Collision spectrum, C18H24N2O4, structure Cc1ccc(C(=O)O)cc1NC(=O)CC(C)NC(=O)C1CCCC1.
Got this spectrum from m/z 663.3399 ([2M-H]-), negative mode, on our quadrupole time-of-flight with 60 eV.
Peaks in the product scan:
strong (>30%): 106.0659 150.0563 331.1655
medium (5-30%): 112.0772 148.0766 174.0917 191.1183 192.0667 218.0815 235.1085 287.1770
CCS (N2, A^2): 255.2
